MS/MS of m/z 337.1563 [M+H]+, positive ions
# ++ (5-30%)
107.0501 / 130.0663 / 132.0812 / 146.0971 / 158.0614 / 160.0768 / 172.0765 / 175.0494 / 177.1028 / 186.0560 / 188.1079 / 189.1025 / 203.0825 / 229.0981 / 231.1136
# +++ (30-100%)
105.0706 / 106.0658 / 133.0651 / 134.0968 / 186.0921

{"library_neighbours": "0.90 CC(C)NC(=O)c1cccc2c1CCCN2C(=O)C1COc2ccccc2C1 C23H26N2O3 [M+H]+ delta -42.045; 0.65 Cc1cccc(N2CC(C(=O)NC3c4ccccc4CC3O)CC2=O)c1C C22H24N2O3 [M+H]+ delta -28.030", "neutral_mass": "336.1474", "formula": "C20H20N2O3", "fragments": "134.0968 C9H12N+, 133.0651 C9H9O+, 105.0706 C8H9+", "smiles": "NC(=O)c1cccc2c1CCCN2C(=O)C1COc2ccccc2C1", "instrument": "Bruker timsTOF Pro 2", "collision_energy": "40 eV", "ccs": "254.7"}
